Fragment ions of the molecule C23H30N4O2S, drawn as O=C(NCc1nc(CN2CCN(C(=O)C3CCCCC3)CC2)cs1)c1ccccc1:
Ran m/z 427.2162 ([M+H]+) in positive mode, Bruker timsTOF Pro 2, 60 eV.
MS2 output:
# HIGH, > 30 %
105.0343 [C7H5O+]
# MID, 5–30 %
77.0392 [C6H5+] 83.0860 [C6H11+] 231.0591 [C12H11N2OS+]
# LOW, ≤ 5 %
84.0685 [C4H8N2+] 98.0067 [C4H4NS+] 134.0610 [C8H8NO+]
CCS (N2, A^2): 206.6
